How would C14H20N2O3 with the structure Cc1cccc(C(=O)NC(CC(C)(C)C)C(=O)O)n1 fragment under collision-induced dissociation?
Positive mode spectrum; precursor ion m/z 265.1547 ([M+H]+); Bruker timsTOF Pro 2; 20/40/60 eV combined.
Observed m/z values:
<masses>92.050 110.061 119.061 120.045 138.056 163.088 201.140 219.150 265.156</masses>
<heights>84 3 3 18 2 75 2 100 24</heights>
Collision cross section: 167.9
